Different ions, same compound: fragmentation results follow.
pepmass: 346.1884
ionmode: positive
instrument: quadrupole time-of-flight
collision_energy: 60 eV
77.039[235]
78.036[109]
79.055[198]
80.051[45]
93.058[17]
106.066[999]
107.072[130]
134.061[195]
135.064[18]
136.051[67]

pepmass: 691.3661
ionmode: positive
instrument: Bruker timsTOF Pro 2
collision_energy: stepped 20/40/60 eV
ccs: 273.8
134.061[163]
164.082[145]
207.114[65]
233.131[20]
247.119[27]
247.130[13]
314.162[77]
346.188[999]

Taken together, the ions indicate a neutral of 345.1811 from 346.1884 as [M+H]+; 345.1794 from 691.3661 as [2M+H]+.
{"formula": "C17H23N5O3", "fragments": "from the [2M+H]+ precursor, 346.188 C17H24N5O3+; 314.162 C16H20N5O2+; 207.114 C11H15N2O2+; 164.082 C8H10N3O+; 134.061 C8H8NO+", "smiles": "CCn1c(C2CC(OC)CN2C(=O)c2cncc(CC)c2)n[nH]c1=O"}
